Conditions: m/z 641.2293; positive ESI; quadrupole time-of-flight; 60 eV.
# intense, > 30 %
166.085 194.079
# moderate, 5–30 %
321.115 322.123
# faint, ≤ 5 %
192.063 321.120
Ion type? [2M+H]+. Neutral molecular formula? C12H15F3N4O3.
